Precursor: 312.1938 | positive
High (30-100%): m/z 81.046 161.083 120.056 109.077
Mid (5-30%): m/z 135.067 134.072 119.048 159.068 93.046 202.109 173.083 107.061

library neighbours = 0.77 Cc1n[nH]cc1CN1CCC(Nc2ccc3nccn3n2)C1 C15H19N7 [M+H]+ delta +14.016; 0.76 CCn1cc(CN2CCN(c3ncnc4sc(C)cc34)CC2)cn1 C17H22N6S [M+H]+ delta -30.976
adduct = [M+H]+
formula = C16H21N7
smiles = CCn1nccc1CN1CCC(Nc2ccc3nccn3n2)C1
name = 1-[(1-ethyl-1H-pyrazol-5-yl)methyl]-N-{imidazo[1,2-b]pyridazin-6-yl}pyrrolidin-3-amine
instrument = Bruker timsTOF Pro 2
collision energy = 60 eV
ccs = 179.0
